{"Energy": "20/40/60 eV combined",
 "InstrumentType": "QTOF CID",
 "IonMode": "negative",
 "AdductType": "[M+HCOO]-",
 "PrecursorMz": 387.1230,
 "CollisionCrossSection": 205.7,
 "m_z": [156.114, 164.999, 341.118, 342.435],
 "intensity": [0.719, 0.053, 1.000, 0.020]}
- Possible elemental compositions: C15H20ClFN4O2 (-3.2 ppm), C16H23FN2OS2 (+3.5 ppm), C15H19FN2O6 (+6.1 ppm), C11H13F3N10 (-8.4 ppm); 75 CHNOPSFCl formulas within 10 ppm
- Empirical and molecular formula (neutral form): C15H20ClFN4O2
- Exercise: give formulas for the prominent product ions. 341.118 C15H19ClFN4O2-, 156.114 C7H14N3O-
- Substructure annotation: urea; benzene ring; piperazine; aryl fluoride; aryl chloride
- Translate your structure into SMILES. CN(C)C(=O)N1CCN(C(=O)NCc2ccc(Cl)cc2F)CC1
